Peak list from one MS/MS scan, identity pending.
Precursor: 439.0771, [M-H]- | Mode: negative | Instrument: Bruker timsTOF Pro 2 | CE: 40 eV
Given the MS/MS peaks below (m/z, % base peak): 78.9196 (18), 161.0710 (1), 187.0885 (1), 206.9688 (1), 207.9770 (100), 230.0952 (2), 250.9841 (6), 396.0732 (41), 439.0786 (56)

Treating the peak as [M-H]- leaves a neutral of 439.0771 + 1.0073 = 440.0844 Da.
The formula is C21H21BrN4O2 (-0.9 ppm, RDBE 13).
The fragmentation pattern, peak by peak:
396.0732 C20H19BrN3O-, loss of isocyanic acid (CHNO)
250.9841 C10H8BrN2O-, loss of C11H12N2O
207.9770 C9H7BrN-, loss of C12H13N3O2
78.9196 Br-, loss of C21H20N4O2; bromide
Structural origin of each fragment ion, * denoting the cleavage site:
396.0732 *CCN(*)c1cccc(C(C)NC(=O)c2cc3c(C)c(Br)ccc3[nH]2)c1
250.9841 *NC(=O)c1cc2c(C)c(Br)ccc2[nH]1
207.9770 *c1cc2c(C)c(Br)ccc2[nH]1
Formula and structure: C21H21BrN4O2; Cc1c(Br)ccc2[nH]c(C(=O)NC(C)c3cccc(N4CCNC4=O)c3)cc12
